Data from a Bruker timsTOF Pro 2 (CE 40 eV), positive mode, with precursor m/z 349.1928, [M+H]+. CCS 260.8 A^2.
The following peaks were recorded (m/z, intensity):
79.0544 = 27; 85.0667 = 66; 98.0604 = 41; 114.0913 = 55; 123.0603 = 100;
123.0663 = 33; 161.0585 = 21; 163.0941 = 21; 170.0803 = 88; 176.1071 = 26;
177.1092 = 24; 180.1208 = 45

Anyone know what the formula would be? C19H25FN2O3. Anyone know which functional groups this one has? amide; lactam; alcohol; benzene ring; aryl fluoride. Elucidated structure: O=C1C(O)CCCCN1CC(=O)N(CCc1cccc(F)c1)C1CC1.
